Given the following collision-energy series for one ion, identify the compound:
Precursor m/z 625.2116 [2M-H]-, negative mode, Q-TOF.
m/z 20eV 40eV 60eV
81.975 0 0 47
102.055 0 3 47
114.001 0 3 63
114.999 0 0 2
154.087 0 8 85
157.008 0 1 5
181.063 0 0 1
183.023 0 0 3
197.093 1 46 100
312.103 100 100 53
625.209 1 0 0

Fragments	197.093 C9H13N2O3-, 154.087 C8H12NO2-, 114.001 C4H4NOS-, 102.055 C4H8NO2-, 81.975 C3NS-
Formula	C13H19N3O4S
Name	2-{ethyl[3-(3-methoxy-1,2-thiazole-5-amido)cyclobutyl]amino}acetic acid
Smiles	CCN(CC(=O)O)C1CC(NC(=O)c2cc(OC)ns2)C1
